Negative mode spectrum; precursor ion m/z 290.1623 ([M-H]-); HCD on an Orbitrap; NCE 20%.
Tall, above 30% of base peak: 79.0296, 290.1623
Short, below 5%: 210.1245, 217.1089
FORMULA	C14H21N5O2
FRAGMENTS	79.0296 C4H3N2-
RDBE	7
GROUPS	amide; tertiary amine; piperidine
SMILES	c1nnccc1C(=O)NC1CCN(CC(=O)N(C)C)CC1
